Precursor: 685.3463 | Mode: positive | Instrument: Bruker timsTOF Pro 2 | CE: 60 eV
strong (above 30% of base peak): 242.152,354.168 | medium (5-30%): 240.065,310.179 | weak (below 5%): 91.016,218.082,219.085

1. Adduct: [2M+Na]+
2. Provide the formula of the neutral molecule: C19H25NO4
3. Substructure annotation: carboxylic acid; amide; benzene ring
4. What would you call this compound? 1-[(3-{[(3-methylcyclohexyl)oxy]methyl}phenyl)carbamoyl]cyclopropane-1-carboxylic acid
5. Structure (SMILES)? CC1CCCC(OCc2cccc(NC(=O)C3(C(=O)O)CC3)c2)C1
